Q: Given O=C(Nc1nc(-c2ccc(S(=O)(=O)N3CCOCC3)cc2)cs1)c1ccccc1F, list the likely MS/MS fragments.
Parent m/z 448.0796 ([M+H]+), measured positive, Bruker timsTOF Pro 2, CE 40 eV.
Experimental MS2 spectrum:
95.0298:6 123.0248:100 297.0502:5 430.0696:6 448.0806:5
CCS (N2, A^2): 210.1
